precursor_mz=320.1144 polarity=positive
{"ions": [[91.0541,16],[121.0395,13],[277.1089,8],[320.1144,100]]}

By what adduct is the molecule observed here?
[M+H]+
State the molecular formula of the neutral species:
C17H13N5O2
Which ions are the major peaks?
91.0541 C7H7+
What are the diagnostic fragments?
91.0541 = benzyl/tropylium
Molecule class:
Organic oxygen compounds > Organooxygen compounds > Ethers
Canonical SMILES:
O=c1nc(Oc2cnn(Cc3ccccc3)c2)[nH]c2cnccc12
Which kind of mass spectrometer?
Orbitrap ID-X
CE:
NCE 20
